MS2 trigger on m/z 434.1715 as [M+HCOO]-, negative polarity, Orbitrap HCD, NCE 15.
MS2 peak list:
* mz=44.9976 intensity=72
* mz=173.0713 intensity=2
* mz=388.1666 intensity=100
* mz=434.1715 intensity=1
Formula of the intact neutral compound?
C23H23N3O3
Ion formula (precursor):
C24H24N3O5-
Interpreted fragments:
388.1666 C23H22N3O3-
Molecular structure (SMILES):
O=C1COCC(CC2CN(C(=O)Cn3ccc4ccccc43)c3ccccc32)N1
